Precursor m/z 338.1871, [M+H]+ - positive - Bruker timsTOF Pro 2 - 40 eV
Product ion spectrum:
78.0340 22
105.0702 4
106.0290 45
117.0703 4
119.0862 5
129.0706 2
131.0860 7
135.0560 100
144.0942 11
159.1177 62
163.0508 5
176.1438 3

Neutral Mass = 337.1790
Precursor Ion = C20H24N3O2+
Fragments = 159.1177 C12H15+, 135.0560 C7H7N2O+, 106.0290 C6H4NO+
Formula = C20H23N3O2
Rdbe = 11
Groups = amide, benzene ring, pyridine, pyrrolidine
Smiles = Cc1ccc(C2CCCN2C(=O)CNC(=O)c2ccccn2)cc1C
Name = N-{2-[2-(3,4-dimethylphenyl)pyrrolidin-1-yl]-2-oxoethyl}pyridine-2-carboxamide
